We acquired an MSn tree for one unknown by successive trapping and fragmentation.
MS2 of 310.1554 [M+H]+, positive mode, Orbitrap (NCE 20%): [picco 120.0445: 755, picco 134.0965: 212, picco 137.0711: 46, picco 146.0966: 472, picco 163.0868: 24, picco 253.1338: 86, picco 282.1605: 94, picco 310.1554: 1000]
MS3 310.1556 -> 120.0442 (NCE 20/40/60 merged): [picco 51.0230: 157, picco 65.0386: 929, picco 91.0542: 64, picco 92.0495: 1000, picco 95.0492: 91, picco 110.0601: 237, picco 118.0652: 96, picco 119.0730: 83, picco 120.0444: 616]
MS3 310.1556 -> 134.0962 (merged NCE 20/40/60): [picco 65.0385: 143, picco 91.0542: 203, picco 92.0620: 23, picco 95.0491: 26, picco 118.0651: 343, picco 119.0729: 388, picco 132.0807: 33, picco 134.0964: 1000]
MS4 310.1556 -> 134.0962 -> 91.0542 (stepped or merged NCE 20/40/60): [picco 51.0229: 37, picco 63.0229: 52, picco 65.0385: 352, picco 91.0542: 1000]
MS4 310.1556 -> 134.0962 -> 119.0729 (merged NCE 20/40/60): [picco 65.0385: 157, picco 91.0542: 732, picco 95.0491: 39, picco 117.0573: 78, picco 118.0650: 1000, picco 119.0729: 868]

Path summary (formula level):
C18H20N3O2+ -(C11H14N2O)-> C7H6NO+
C18H20N3O2+ -(C9H8N2O2)-> C9H12N+ -(C2H5N)-> C7H7+
C18H20N3O2+ -(C9H8N2O2)-> C9H12N+ -(CH3)-> C8H9N+
FORMULA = C18H19N3O2
SMILES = Cc1ccc(N2CCN(C(=O)c3ccc(C)nc3)CC2=O)cc1
